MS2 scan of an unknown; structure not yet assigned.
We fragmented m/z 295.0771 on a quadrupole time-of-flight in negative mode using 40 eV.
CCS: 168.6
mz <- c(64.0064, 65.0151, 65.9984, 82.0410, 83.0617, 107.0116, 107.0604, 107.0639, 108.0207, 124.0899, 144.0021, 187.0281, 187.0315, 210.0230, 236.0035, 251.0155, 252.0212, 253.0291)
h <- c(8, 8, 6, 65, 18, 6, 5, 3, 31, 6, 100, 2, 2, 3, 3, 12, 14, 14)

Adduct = [M-H]-
Formula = C13H14ClFN4O
Smiles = CC(C)n1ncc(C(=O)Nc2ccc(F)c(Cl)c2)c1N
